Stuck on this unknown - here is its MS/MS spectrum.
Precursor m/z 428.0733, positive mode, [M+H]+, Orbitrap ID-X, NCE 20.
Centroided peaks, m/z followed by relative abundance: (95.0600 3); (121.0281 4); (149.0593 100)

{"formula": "C20H17N3O4S2", "smiles": "CCOc1ccc(-c2nc(-c3ccc(NS(=O)(=O)c4cccs4)cc3)no2)cc1"}
